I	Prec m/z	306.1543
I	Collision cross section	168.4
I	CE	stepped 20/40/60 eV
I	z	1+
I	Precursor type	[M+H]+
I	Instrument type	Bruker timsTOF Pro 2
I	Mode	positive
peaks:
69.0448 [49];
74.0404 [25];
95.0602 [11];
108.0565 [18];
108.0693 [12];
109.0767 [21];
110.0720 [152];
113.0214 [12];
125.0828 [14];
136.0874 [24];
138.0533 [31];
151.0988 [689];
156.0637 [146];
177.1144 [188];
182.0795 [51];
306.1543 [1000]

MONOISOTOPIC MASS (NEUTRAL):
305.1463
Calculated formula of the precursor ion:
C12H19F3N5O+
Top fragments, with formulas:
182.0795 C7H11F3NO+, 156.0637 C5H9F3NO+, 138.0533 C5H7F3N+
Propose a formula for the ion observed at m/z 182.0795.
C7H11F3NO+
Interpret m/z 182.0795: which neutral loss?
C5H8N4
Proposed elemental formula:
C12H18F3N5O
Total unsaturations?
5
Present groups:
alcohol, tertiary amine, aniline nitrogen, piperazine, trifluoromethyl
Structure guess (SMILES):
n1nc(C)c(C)nc1N1CCN(CC(O)C(F)(F)F)CC1
